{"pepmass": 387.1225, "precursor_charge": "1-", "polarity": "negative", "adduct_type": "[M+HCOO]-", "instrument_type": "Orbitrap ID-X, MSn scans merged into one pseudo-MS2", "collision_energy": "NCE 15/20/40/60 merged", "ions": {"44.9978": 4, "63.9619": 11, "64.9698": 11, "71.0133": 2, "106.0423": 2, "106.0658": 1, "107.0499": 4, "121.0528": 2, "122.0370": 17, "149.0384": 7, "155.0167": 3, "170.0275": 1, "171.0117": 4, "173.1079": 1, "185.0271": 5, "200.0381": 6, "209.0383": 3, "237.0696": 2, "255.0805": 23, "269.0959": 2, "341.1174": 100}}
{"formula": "C15H22N2O5S", "fragments": "341.1174 C15H21N2O5S-; 255.0805 C11H15N2O3S-; 200.0381 C8H10NO3S-; 185.0271 C8H9O3S-; 171.0117 C7H7O3S-; 149.0384 C4H9N2O2S-; 64.9698 HO2S-; 63.9619 O2S-", "neutral_losses": "CH2O2 (formic acid from the adduct) to 341.1174", "groups": "carboxylic acid; methoxy; tertiary amine; sulfonamide; benzene ring; piperazine", "smiles": "COc1ccc(C)cc1S(=O)(=O)N1CCN(CCC(=O)O)CC1", "name": "3-[4-(2-methoxy-5-methylphenyl)sulfonylpiperazin-1-yl]propanoic acid"}
